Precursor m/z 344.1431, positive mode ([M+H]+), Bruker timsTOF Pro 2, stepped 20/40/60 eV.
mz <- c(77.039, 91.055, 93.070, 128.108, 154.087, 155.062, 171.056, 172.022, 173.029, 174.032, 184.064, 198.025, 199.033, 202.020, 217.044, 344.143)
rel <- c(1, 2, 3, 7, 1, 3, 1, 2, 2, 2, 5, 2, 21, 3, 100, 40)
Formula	C18H21N3O2S
Smiles	Cc1cc(-c2ncccc2NC(=O)N2C3CCC2CC(O)C3)cs1
